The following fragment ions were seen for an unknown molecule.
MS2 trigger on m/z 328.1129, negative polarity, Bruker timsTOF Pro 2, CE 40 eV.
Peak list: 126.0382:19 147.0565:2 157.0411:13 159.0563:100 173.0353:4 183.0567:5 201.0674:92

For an [M-H]- ion, the uncharged species has mass 328.1129 + 1.0073 = 329.1202 Da.
At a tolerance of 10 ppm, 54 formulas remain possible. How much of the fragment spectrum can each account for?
C8H21FN7O2PS +0.8 ppm, 99%
C17H19N3O2S +1.2 ppm, 100%
C14H20FN3O3S -2.3 ppm, 98%
The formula C17H19N3O2S best accounts for the observed fragments, at +1.2 ppm and RDBE 10.
Observed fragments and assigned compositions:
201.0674 C11H9N2O2-, loss of C6H9NS
183.0567 C11H7N2O-, loss of C6H11NOS
159.0563 C9H7N2O-, loss of C8H11NOS
157.0411 C9H5N2O-, loss of C8H13NOS
126.0382 C6H8NS-, loss of C11H10N2O2
These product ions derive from CC(C)c1ncc(C(=O)Nc2ccc3c(c2)CCCC(=O)N3)s1, molecular formula C17H19N3O2S.
